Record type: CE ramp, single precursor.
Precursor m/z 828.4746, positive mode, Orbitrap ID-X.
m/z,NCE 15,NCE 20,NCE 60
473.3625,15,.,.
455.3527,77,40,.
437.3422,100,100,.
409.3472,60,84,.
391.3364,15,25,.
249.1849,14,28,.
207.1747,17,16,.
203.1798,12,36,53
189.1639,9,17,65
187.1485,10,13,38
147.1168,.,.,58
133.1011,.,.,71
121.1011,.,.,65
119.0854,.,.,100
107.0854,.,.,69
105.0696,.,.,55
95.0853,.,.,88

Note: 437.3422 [C30H45O2+] is the top peak at low CE, replaced by 119.0854 [C9H11+] once the energy is high.
Adduct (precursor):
[M+NH4]+
Product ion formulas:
473.3625 C30H49O4+, 455.3527 C30H47O3+, 437.3422 C30H45O2+, 409.3472 C29H45O+, 391.3364 C29H43+, 249.1849 C16H25O2+, 207.1747 C14H23O+, 203.1798 C15H23+
Molecular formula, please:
C42H66O15
Assign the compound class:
Terpene glycosides
Pathway, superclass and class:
Terpenoids > Triterpenoids
Structure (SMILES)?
C12CC(C)(C)CCC1(C(=O)OC1OC(CO)C(O)C(O)C1O)CCC1(C)C2=CCC2C3(C)CC(O)C(OC4OC(C(=O)O)C(O)C(O)C4O)C(C)(C)C3CCC21C
Occurs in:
Galium rivale
